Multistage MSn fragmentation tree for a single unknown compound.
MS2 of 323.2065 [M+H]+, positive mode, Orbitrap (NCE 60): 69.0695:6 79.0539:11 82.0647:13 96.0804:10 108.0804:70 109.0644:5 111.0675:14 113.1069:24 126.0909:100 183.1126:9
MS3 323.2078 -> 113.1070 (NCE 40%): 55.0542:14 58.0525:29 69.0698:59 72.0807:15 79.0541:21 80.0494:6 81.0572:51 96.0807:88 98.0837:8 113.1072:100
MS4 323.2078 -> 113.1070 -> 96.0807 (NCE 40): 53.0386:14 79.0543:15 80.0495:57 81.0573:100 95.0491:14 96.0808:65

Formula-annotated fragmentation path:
C16H27N4O3+ -(C10H14N2O3)-> C6H13N2+ -(H3N)-> C6H10N+
1. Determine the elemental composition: C16H26N4O3
2. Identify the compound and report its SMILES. C(CC(C)C)c1noc(CNC2C(=O)NCC23CCOCC3)n1
